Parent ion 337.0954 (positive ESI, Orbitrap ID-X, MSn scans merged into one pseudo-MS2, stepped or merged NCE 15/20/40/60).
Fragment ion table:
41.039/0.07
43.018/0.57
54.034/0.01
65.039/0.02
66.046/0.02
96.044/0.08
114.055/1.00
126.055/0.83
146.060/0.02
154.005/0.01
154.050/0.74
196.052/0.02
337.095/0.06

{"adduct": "[M+H]+", "candidate_formulas": "C16H17ClN2O4 (+1.3 ppm), C14H16N4O4S (-3.3 ppm), C15H22Cl2O4 (-4.1 ppm); 47 CHNOPSFCl formulas within 5 ppm", "formula": "C16H17ClN2O4", "fragments": "154.050 C7H8NO3+; 126.055 C6H8NO2+; 114.055 C5H8NO2+; 96.044 C5H6NO+; 43.018 C2H3O+", "rdbe": "9", "groups": "amide; benzene ring; aryl chloride", "smiles": "Cc1cc(COCC(=O)N2CC(C)Oc3ccc(Cl)cc32)no1"}
